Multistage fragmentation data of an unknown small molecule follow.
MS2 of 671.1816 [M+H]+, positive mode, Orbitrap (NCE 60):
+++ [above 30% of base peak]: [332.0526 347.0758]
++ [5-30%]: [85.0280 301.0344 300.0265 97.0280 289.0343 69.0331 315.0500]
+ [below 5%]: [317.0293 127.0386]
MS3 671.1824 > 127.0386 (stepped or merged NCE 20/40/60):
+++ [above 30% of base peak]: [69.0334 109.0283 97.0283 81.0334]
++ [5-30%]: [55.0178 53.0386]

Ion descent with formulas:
C29H35O18+ -(C23H28O15)-> C6H7O3+
- Elemental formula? C29H34O18
- Compound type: Phenylpropanoids and polyketides > Flavonoids
- npclassifier: Shikimates and Phenylpropanoids / Flavonoids / Flavonols
- What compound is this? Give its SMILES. COc1cc(-c2oc3c(OC)c(O)cc(O)c3c(=O)c2OC2OC(CO)C(O)C(O)C2OC2OC(CO)C(O)C(O)C2O)ccc1O
- Compound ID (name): Limocitrin 3-O-sophoroside
- List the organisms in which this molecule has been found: Paeonia tenuifolia
